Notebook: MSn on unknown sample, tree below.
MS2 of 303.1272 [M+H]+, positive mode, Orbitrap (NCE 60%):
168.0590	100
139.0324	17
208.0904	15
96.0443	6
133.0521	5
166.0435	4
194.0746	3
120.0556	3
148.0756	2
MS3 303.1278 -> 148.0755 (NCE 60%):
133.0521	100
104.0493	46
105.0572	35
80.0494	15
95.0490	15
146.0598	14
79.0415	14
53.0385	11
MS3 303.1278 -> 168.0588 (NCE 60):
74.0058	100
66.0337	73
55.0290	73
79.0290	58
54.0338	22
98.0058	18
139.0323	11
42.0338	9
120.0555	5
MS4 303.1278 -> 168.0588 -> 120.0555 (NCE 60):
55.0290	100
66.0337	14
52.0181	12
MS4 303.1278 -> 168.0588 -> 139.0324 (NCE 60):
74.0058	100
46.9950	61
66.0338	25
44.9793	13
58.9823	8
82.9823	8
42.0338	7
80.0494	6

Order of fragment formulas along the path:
C15H19N4OS+ -(C6H9N3S)-> C9H10NO+
C15H19N4OS+ -(C8H9NO)-> C7H10N3S+ -(CH4S)-> C6H6N3+
C15H19N4OS+ -(C8H9NO)-> C7H10N3S+ -(CH3N)-> C6H7N2S+
{"formula": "C15H18N4OS", "smiles": "CSc1nc(C)cc(N2CC(COc3cccnc3)C2)n1"}
